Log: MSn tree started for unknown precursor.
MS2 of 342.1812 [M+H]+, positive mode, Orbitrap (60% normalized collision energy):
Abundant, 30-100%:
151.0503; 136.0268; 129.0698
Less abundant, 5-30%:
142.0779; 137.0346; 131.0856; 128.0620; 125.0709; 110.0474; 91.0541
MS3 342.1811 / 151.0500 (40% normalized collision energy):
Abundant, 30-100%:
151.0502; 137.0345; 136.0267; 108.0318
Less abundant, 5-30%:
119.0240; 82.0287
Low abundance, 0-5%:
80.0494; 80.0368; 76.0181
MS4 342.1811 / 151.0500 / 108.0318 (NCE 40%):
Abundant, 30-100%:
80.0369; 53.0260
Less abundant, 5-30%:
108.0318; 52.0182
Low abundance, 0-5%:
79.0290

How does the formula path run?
C19H24N3O3+, minus C12H17NO gives C7H7N2O2+, minus C2H3O gives C5H4N2O+
Neutral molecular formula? C19H23N3O3
Predicted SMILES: COc1ccc(NC(=O)NC(CC2CCOC2)c2ccccc2)cn1
